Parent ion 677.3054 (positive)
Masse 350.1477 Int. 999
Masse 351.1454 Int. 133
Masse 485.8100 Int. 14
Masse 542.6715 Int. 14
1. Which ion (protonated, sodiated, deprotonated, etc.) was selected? [2M+Na]+
2. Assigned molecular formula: C18H21N3O3
3. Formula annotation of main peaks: 350.1477 C18H21N3NaO3+
4. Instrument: Bruker timsTOF Pro 2
5. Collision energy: 40 eV
6. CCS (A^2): 238.3
